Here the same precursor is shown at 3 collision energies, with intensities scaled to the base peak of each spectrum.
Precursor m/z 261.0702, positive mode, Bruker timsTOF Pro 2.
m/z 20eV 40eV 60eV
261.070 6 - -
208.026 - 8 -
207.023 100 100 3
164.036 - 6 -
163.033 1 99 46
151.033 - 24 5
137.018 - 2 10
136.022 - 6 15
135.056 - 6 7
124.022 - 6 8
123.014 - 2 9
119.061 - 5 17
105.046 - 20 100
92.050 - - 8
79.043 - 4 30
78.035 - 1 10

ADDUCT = [M+H]+
FRAGMENTS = 207.023 C9H7N2O2S+; 163.033 C8H7N2S+; 136.022 C7H6NS+; 79.043 C5H5N+; 78.035 C5H4N+
FORMULA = C13H12N2O2S
SMILES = C=CC(C)OC(=O)c1cnc(-c2ccncc2)s1
NAME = but-3-en-2-yl 2-(pyridin-4-yl)-1,3-thiazole-5-carboxylate
